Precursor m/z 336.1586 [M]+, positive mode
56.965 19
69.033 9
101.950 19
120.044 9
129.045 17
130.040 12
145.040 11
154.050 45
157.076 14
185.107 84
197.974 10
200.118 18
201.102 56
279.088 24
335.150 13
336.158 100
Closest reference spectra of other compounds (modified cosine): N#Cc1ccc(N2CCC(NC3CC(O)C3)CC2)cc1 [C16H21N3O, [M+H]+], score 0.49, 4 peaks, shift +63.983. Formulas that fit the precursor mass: C11H22ClFN8O (+0.7 ppm), C19H20N4O2 (+1.6 ppm), C8H23ClF2N8O2 (-2.7 ppm), C16H24ClF3N2 (+3.4 ppm), C18H25ClN2O2 (-3.9 ppm); 23 CHNOPSFCl formulas within 5 ppm. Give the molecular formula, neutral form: C19H20N4O2. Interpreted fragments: 335.150 C19H19N4O2+, 279.088 C15H11N4O2+, 200.118 C12H14N3+, 145.040 C8H5N2O+, 130.040 C7H4N3+, 129.045 C8H5N2+. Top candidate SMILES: c1cc(N2CCCCC2)ccc1-c1noc(-c2cc(C3CC3)on2)n1. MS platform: Orbitrap ID-X, MSn scans merged into one pseudo-MS2. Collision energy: NCE 20/40/60 merged.
